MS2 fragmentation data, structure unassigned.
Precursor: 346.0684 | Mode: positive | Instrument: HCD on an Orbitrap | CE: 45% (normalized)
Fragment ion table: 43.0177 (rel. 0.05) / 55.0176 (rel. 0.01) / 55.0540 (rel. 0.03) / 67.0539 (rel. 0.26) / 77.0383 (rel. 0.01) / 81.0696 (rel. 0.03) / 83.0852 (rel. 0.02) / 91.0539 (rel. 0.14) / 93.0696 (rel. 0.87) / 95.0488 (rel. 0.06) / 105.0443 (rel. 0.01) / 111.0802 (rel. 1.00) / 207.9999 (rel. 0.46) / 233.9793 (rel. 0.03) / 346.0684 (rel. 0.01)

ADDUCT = [M+H]+
NEUTRAL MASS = 345.0606
PRECURSOR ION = C16H16N3O2S2+
FORMULA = C16H15N3O2S2
RDBE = 11
SMILES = O=C(Nc1nc2ccc3scnc3c2s1)C1OCC2CCCC21
